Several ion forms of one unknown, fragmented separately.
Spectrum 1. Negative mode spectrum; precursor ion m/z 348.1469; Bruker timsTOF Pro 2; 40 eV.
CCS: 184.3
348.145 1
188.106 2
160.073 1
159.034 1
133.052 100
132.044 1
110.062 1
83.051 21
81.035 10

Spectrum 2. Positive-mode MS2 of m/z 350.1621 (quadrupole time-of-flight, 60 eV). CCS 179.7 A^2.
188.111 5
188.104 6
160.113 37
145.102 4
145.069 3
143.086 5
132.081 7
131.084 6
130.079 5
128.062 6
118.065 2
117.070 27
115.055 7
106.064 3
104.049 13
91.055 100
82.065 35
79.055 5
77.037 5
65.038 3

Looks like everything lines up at 349.1542 from 348.1469 as [M-H]-, 349.1548 from 350.1621 as [M+H]+ neutral.
Composition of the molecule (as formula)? C19H19N5O2. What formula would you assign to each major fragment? from the [M+H]+ precursor, 160.113 C11H14N+, 117.070 C9H9+, 104.049 C7H6N+, 91.055 C7H7+, 82.065 C5H8N+. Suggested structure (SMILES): O=C(Nc1ccnc2ccnn12)C(c1ccccc1)N1CCCCC1=O.
